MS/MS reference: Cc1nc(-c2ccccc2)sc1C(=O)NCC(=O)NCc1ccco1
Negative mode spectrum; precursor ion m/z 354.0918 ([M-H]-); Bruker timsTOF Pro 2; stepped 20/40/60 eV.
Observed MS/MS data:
TALL: 179.0462 [C8H7N2O3-]
MEDIUM: 70.9971 / 354.0923 [C18H16N3O3S-] / 174.0388 [C10H8NS-]
SHORT: 151.0508 [C7H7N2O2-]
CCS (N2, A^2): 189.7
